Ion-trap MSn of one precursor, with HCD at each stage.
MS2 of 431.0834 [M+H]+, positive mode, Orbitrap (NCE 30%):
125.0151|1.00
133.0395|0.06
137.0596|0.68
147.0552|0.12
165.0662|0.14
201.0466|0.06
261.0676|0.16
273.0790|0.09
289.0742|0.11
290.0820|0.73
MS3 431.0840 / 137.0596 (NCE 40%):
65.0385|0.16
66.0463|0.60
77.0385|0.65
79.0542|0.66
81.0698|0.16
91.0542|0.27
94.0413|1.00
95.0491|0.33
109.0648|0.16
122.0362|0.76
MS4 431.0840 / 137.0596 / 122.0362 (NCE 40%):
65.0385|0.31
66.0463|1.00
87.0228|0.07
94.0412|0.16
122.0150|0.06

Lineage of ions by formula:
C21H20ClN2O4S+, minus C13H11ClN2O2S gives C8H9O2+, minus CH3 gives C7H6O2+
- Give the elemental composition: C21H19ClN2O4S
- Best-matching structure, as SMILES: COc1cccc(C=NNS(=O)(=O)c2ccccc2)c1OCc1cccc(Cl)c1
